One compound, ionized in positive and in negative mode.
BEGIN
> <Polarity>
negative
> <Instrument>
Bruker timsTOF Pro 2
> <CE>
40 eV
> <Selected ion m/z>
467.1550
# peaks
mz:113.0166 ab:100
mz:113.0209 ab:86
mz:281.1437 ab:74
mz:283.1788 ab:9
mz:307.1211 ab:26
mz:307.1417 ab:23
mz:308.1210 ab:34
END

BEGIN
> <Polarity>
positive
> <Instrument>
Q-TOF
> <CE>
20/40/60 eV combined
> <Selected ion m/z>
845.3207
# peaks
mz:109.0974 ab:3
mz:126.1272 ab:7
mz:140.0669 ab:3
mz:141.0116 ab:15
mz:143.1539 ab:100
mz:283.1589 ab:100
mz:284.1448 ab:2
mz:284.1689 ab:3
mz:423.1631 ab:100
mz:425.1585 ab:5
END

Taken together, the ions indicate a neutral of 422.1568 from 467.1550 as [M+HCOO]-, 422.1567 from 845.3207 as [2M+H]+.
Neutral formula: C18H26N6O2S2. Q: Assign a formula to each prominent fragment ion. from the [2M+H]+ precursor, 423.1631 C18H27N6O2S2+; 283.1589 C13H23N4OS+; 143.1539 C8H19N2+; 141.0116 C5H5N2OS+; 126.1272 C8H16N+. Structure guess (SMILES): Cc1csc(NC(=O)NCC2CCCC(CNC(=O)Nc3nc(C)cs3)C2)n1.
